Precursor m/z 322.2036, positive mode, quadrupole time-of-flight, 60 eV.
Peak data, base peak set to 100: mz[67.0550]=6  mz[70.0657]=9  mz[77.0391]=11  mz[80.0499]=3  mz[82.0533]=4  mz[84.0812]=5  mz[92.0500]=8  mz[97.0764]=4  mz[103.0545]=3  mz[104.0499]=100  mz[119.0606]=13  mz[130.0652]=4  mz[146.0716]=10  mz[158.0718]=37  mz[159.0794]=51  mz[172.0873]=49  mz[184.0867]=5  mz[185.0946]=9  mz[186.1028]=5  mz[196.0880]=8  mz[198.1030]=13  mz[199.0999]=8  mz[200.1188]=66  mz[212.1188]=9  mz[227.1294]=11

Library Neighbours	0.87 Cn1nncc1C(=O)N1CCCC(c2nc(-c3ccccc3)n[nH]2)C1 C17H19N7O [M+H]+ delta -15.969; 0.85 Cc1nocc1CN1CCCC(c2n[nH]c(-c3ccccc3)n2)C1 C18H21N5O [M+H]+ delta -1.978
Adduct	[M+H]+
Candidate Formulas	C16H32FNS2 (+0.9 ppm), C19H23N5 (+3.0 ppm), C15H28FNO5 (+3.6 ppm), C18H27NO4 (+7.2 ppm); 16 CHNOPSFCl formulas within 10 ppm
Formula	C19H23N5
Smiles	N#CC1CCC(N2CCCC(c3n[nH]c(-c4ccccc4)n3)C2)C1
